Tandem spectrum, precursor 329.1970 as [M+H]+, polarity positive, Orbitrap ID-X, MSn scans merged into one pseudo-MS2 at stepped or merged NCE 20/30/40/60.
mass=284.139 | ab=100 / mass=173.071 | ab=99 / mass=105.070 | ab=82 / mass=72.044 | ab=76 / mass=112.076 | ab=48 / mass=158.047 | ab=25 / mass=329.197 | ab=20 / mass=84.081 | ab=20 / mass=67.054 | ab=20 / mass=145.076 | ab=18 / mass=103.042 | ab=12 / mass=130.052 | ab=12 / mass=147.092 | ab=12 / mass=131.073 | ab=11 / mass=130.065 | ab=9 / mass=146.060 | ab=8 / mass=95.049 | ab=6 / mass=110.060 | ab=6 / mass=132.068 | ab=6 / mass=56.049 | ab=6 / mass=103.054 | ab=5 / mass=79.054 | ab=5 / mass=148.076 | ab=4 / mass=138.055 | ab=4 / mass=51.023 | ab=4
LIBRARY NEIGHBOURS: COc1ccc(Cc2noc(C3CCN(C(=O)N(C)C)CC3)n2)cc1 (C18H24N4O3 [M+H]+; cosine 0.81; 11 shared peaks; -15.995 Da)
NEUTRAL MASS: 328.1899
FORMULA: C18H24N4O2
FRAGMENTS: 284.139 C16H18N3O2+; 173.071 C10H9N2O+; 158.047 C9H6N2O+; 112.076 C6H10NO+; 105.070 C8H9+; 84.081 C5H10N+; 72.044 C3H6NO+; 67.054 C5H7+
SMILES: Cc1ccccc1Cc1noc(C2CCN(C(=O)N(C)C)CC2)n1
